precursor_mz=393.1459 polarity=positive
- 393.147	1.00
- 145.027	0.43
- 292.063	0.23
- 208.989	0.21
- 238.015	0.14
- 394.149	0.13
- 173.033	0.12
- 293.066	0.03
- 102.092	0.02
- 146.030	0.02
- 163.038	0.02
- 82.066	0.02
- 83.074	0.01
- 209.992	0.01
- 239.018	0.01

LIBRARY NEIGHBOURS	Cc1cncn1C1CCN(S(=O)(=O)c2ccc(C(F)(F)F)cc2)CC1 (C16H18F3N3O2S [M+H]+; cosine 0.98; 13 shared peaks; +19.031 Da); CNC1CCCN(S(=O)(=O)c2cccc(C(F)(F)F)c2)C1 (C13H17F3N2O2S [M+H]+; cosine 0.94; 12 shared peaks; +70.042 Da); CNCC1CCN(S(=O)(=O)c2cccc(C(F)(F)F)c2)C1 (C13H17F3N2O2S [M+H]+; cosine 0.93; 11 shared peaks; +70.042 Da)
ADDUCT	[M+H]+
FORMULA	C17H23F3N2O3S
GROUPS	tertiary amine, sulfonamide, benzene ring, piperidine, morpholine, trifluoromethyl
SMILES	CC1CN(C2CCN(S(=O)(=O)c3cccc(C(F)(F)F)c3)CC2)CCO1
INSTRUMENT	Bruker timsTOF Pro 2
COLLISION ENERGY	stepped 20/40/60 eV
CCS	184.8
